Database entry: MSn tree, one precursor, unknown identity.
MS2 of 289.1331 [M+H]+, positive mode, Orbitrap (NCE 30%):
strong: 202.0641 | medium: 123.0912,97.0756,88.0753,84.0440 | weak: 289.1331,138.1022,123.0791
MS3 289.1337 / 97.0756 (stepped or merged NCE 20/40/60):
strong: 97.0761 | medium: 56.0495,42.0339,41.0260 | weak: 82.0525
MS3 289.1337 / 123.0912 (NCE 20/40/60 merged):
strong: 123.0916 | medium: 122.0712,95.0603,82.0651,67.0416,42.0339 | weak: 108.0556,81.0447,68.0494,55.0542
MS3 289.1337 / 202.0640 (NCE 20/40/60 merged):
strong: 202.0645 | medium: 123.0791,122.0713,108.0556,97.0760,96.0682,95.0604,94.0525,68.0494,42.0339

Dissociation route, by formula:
C11H21N4O3S+, minus C6H12N2O3S gives C5H9N2+
C11H21N4O3S+, minus C4H10N2O3S gives C7H11N2+
C11H21N4O3S+, minus C4H9NO gives C7H12N3O2S+
Neutral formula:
C11H20N4O3S
SMILES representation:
Cc1nn(C)cc1C(C)NS(=O)(=O)N1CCOCC1
